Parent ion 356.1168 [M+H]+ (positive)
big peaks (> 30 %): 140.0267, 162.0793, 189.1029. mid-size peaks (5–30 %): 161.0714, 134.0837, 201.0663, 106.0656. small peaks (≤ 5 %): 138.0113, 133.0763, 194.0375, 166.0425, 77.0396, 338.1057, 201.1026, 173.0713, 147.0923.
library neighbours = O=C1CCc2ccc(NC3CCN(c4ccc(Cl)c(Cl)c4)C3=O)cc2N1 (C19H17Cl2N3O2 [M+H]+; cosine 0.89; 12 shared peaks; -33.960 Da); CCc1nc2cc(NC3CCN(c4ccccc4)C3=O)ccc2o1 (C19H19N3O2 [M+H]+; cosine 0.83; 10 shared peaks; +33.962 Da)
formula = C19H18ClN3O2
fragments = 201.0663 C11H9N2O2+; 189.1029 C11H13N2O+; 161.0714 C9H9N2O+; 140.0267 C7H7ClN+; 134.0837 C8H10N2+
rdbe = 12
name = 7-{[1-(2-chlorophenyl)-2-oxopyrrolidin-3-yl]amino}-1,2,3,4-tetrahydroquinolin-2-one
smiles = O=C1CCc2ccc(NC3CCN(c4ccccc4Cl)C3=O)cc2N1
instrument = Bruker timsTOF Pro 2
collision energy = 40 eV
ccs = 187.9
